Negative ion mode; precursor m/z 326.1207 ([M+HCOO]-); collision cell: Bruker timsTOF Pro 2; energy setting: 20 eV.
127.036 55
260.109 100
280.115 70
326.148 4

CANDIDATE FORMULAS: C15H17F2NO2 (-0.8 ppm), C10H23N3O2S2 (-2.4 ppm), C12H18F3NO3 (-4.9 ppm), C10H20FN3O3S (+5.5 ppm), C15H20FNOS (-8.8 ppm); 20 CHNOPSFCl formulas within 10 ppm
FORMULA: C15H17F2NO2
PRECURSOR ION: C16H18F2NO4-
NAME: 2-(2,3-difluorophenyl)-N-{6-oxaspiro[2.5]octan-1-yl}acetamide
SMILES: O=C(Cc1cccc(F)c1F)NC1CC12CCOCC2
